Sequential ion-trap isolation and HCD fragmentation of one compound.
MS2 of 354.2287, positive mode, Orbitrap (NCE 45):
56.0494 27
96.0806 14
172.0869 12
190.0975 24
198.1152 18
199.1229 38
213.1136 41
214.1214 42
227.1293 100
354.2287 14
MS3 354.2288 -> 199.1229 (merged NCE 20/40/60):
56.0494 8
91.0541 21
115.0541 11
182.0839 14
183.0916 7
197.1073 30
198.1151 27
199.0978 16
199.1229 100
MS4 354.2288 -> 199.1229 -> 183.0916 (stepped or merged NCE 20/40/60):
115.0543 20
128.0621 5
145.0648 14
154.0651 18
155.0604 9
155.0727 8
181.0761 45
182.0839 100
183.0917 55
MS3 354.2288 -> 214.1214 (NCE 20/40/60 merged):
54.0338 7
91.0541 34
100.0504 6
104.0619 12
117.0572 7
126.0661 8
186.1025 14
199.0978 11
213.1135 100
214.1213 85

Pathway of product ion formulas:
C20H28N5O+ -(C8H14NO)-> C12H14N4+
1. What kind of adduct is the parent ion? [M+H]+
2. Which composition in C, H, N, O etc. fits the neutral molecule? C20H27N5O
3. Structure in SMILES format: CC1CCCCN1C(=O)CN1CCn2c(Cc3ccccc3)nnc2C1
